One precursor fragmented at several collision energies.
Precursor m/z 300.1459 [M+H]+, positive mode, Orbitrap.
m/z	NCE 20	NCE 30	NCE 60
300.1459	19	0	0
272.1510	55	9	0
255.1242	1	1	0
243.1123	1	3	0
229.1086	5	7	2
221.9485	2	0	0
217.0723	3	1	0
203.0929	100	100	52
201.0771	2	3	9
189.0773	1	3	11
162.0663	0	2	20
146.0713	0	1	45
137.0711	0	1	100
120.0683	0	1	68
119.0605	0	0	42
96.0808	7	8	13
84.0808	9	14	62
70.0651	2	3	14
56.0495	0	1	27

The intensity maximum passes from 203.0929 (C10H11N4O+) at low energy to 137.0711 (C7H9N2O+) at high energy.
FRAGMENTS	272.1510 C14H18N5O+, 203.0929 C10H11N4O+, 189.0773 C9H9N4O+, 162.0663 C8H8N3O+, 146.0713 C8H8N3+, 137.0711 C7H9N2O+, 120.0683 C7H8N2+, 119.0605 C7H7N2+
FORMULA	C15H17N5O2
SMILES	Cc1noc(-c2ccc(N3CCN(C4CC4)C(=O)C3)nc2)n1
